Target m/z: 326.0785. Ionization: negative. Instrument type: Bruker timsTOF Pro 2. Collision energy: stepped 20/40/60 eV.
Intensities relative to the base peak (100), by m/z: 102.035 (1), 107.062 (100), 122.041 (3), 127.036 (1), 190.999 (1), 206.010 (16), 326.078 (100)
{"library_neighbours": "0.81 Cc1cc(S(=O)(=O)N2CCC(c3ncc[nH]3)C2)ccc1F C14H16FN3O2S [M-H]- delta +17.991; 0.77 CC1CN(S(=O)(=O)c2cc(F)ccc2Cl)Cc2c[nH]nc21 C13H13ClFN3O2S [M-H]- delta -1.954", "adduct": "[M-H]-", "formula": "C14H15F2N3O2S", "precursor_ion": "C14H14F2N3O2S-", "fragments": "206.010 C7H6F2NO2S-; 107.062 C6H7N2-", "smiles": "Cc1nccnc1CCNS(=O)(=O)c1ccc(C(F)F)cc1"}
